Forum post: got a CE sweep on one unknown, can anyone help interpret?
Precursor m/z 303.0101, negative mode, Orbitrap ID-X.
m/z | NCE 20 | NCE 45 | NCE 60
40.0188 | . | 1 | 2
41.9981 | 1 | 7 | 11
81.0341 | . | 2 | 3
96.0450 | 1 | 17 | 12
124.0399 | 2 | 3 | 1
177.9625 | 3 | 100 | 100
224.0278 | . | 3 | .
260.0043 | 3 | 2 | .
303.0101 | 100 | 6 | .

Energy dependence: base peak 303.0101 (C12H10Cl2FN2O2-) at low CE -> 177.9625 (C6H3Cl2FN-) at high CE.
{"adduct": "[M-H]-", "fragments": "177.9625 C6H3Cl2FN-; 96.0450 C5H6NO-; 41.9981 CNO-", "formula": "C12H11Cl2FN2O2", "smiles": "O=C1CCCC(C(=O)Nc2cc(Cl)c(F)c(Cl)c2)N1"}
